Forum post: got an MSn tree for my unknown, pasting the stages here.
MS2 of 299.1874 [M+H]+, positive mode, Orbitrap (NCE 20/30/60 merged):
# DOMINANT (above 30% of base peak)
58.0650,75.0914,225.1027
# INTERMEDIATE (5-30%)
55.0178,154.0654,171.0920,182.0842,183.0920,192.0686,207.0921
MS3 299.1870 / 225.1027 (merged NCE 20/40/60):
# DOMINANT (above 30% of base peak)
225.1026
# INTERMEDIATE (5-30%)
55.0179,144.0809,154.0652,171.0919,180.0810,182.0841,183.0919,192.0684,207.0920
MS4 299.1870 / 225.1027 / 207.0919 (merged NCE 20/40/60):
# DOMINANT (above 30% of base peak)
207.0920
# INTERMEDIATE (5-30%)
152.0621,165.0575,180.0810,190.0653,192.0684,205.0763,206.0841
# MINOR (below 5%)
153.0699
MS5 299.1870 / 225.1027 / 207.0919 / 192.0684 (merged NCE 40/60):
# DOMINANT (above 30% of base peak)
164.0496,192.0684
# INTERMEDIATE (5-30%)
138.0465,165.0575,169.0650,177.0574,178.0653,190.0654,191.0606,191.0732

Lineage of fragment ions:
C17H23N4O+, minus C3H10N2 gives C14H13N2O+, minus H2O gives C14H11N2+, minus CH3 gives C13H8N2+
- Molecular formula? C17H22N4O
- Which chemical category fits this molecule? Pyrroles / Substituted pyrroles
- Which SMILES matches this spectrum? c1ccc(NC(=O)C=C)cc1-c1c[nH]cc1CN(C)CCN
